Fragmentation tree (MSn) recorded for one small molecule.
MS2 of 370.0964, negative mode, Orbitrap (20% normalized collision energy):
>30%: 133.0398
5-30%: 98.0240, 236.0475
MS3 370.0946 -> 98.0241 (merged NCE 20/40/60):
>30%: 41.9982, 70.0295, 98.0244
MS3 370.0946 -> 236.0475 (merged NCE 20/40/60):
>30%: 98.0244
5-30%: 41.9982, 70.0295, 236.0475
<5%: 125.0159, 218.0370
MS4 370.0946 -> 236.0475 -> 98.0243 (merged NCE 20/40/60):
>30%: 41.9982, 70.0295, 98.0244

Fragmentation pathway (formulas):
C19H17ClN3O3- -(C15H13ClN2O)-> C4H4NO2-
C19H17ClN3O3- -(C7H6N2O)-> C12H11ClNO2- -(C8H7Cl)-> C4H4NO2-
1. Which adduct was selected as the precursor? [M-H]-
2. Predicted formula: C19H18ClN3O3
3. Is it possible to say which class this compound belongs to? Organoheterocyclic compounds / Benzisoxazoles
4. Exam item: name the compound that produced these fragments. N-(1,2-BENZOXAZOL-3-YL)-N'-[2-(4-CHLOROPHENYL)ETHYL]BUTANEDIAMIDE
5. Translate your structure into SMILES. c1cc(Cl)ccc1CCNC(=O)CCC(=O)Nc1noc2ccccc12
